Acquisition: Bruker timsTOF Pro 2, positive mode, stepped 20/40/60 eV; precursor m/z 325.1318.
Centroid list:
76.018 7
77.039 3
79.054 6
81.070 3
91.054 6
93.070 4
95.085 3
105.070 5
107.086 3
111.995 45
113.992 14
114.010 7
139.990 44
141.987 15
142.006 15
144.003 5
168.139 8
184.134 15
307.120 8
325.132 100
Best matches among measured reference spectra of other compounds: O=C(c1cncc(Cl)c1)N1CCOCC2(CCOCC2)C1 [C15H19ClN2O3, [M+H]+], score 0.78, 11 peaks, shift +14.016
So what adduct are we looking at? [M+H]+
Formulas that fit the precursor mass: C16H21ClN2O3 (+1.4 ppm), C13H22ClFN2O4 (-2.1 ppm), C9H15F3N8O2 (-7.7 ppm), C9H20N6O5S (+9.1 ppm); 49 CHNOPSFCl formulas within 10 ppm
Molecular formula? C16H21ClN2O3
Loss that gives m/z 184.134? C6H4ClNO
Which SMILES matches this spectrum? Clc1cncc(C(=O)N2CC3(CCOCC3)CCC2CO)c1
Which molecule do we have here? [2-(5-chloropyridine-3-carbonyl)-9-oxa-2-azaspiro[5.5]undecan-3-yl]methanol
